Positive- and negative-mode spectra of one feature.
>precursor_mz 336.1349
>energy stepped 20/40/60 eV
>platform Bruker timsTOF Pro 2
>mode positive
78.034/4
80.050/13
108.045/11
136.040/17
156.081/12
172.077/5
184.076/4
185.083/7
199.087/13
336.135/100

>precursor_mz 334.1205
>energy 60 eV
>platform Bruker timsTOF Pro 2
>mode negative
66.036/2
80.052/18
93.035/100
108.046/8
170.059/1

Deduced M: 335.1276 from 336.1349 as [M+H]+, 335.1278 from 334.1205 as [M-H]-.
1. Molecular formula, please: C19H17N3O3
2. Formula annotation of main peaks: from the [M+H]+ precursor, 199.087 C12H11N2O+, 156.081 C11H10N+, 136.040 C7H6NO2+, 108.045 C6H6NO+, 80.050 C5H6N+
3. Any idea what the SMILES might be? c1cn(C)c(=O)cc1C(=O)NCc1ccnc(Oc2ccccc2)c1
